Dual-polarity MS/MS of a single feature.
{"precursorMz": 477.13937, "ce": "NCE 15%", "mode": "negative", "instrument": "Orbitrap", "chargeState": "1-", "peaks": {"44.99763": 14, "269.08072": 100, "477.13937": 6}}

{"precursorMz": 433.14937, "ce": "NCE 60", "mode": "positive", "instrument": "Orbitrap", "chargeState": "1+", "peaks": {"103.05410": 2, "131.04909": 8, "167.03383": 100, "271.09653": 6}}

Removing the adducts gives 432.1412 from 477.13937 as [M+HCOO]-, 432.1421 from 433.14937 as [M+H]+.
From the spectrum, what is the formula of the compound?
C22H24O9
Main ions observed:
from the [M+HCOO]- precursor, 269.08072 C16H13O4-, 44.99763 CHO2-
Identify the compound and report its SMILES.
OC1C(Oc2cc(OC)c3c(c2)OC(c2ccccc2)CC3=O)OC(CO)C(O)C1O
Compound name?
5-MethoxyPinocembroside
